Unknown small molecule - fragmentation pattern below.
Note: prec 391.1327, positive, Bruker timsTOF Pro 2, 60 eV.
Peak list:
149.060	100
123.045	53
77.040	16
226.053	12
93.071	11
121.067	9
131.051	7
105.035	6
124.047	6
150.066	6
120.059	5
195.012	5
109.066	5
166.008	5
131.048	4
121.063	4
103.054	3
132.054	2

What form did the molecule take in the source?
[M+H]+
Suggest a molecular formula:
C19H22N2O5S
Translate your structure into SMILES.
CNS(=O)(=O)c1cc(C(=O)NCc2ccc3c(c2)OCCO3)cc(C)c1C
